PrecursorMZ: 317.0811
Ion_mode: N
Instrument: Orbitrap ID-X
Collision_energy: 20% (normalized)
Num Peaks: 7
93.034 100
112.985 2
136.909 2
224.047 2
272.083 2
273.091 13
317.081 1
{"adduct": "[M-H]-", "formula": "C20H14O4", "fragments": "273.091 C19H13O2-; 93.034 C6H5O-", "class": "Benzofurans / Benzofuranones", "name": "phenolphthalein", "smiles": "O=C1OC(c2ccc(O)cc2)(c2ccc(O)cc2)c2ccccc21"}
